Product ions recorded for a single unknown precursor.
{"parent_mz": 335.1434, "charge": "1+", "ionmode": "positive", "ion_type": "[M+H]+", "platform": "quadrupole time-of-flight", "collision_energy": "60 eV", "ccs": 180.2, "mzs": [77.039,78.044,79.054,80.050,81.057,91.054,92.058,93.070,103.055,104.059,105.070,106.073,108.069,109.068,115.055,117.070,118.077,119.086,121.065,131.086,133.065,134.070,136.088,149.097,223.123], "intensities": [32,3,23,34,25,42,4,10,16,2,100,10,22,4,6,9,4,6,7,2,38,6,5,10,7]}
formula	C17H22N2O3S
smiles	COc1cc(C)c(C(C)C)cc1S(=O)(=O)Nc1cccc(C)n1
name	2-methoxy-4-methyl-N-(6-methylpyridin-2-yl)-5-(propan-2-yl)benzene-1-sulfonamide
